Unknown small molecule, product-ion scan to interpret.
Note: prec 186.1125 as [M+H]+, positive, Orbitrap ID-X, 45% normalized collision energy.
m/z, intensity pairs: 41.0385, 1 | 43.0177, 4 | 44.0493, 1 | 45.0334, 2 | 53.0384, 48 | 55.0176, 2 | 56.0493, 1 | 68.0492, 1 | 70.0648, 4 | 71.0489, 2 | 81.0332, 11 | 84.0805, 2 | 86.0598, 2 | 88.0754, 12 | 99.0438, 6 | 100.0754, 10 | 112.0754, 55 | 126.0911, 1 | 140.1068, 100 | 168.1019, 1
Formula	C9H15NO3
Groups	carboxylic acid, tertiary amine, morpholine
Smiles	O=C(O)C1(N2CCOCC2)CCC1
